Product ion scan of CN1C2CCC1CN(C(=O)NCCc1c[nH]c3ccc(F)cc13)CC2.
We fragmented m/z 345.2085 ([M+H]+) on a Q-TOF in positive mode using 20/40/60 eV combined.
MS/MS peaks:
345.209 / 88 C19H26FN4O+, 167.119 / 100 C9H15N2O+, 162.072 / 7 C10H9FN+, 152.095 / 4 C8H12N2O+
141.139 / 10 C8H17N2+, 139.123 / 4 C8H15N2+, 125.072 / 8 C6H9N2O+, 113.071 / 7 C5H9N2O+
111.056 / 14 C5H7N2O+, 99.055 / 9 C4H7N2O+, 98.097 / 6 C6H12N+, 81.070 / 6 C6H9+
Collision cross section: 173.6
